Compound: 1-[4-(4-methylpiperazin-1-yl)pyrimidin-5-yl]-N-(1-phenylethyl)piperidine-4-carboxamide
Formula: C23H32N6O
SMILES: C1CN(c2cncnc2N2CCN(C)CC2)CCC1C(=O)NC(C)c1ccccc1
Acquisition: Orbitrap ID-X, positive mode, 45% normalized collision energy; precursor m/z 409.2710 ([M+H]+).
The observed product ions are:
5-30%:
84.0805 [C5H10N+],149.0819 [C7H9N4+],203.1290 [C11H15N4+],248.1507 [C12H18N5O+],409.2716 [C23H33N6O+]
>30%:
105.0695 [C8H9+],231.1239 [C12H15N4O+],352.2131 [C20H26N5O+]
